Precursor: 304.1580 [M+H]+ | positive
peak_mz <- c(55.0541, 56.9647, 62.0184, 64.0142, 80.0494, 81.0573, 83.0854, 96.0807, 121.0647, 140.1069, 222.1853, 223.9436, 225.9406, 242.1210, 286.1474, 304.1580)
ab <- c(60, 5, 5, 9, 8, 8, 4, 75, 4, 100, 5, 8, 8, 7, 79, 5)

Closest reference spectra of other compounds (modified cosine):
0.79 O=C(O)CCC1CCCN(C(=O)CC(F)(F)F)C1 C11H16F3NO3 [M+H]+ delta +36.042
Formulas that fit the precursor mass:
C14H25NO4S (+1.0 ppm), C7H20ClF2N9 (+3.0 ppm), C15H18FN5O (+3.9 ppm); 11 CHNOPSFCl formulas within 5 ppm
Formula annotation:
C14H25NO4S
Give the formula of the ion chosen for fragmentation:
C14H26NO4S+
What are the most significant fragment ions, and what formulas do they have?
286.1474 C14H24NO3S+, 140.1069 C8H14NO+, 96.0807 C6H10N+
Resolved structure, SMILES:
O=C(O)CCC1CCCN(S(=O)(=O)CCC2CCC2)C1
Which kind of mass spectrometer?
Orbitrap ID-X, MSn scans merged into one pseudo-MS2
Collision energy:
merged NCE 15/20/40/60
